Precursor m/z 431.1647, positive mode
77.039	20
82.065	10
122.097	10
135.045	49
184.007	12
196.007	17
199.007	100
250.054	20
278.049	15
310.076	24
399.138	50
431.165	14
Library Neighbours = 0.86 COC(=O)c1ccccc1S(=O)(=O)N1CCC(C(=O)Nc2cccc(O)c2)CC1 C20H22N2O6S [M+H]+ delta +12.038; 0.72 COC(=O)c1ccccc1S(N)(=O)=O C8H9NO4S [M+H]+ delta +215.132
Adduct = [M+H]+
Formula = C22H26N2O5S
Fragments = 399.138 C21H23N2O4S+, 199.007 C8H7O4S+, 135.045 C8H7O2+
Smiles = COC(=O)c1ccccc1S(=O)(=O)N1CCC(C(=O)Nc2cc(C)ccc2C)CC1
Instrument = Bruker timsTOF Pro 2
Collision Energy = stepped 20/40/60 eV
Ccs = 200.8
